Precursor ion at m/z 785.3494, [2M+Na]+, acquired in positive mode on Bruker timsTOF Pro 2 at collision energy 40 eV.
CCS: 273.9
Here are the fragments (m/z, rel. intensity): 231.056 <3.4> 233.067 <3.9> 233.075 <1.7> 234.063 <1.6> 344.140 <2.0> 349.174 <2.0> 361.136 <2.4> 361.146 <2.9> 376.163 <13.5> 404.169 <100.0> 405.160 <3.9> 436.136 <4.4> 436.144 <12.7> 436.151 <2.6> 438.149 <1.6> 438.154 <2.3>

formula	C20H23N5O3
precursor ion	C40H46N10NaO6+
smiles	COCC1CC(OC)CN1C(=O)c1nnn(-c2cccc3cccnc23)c1C
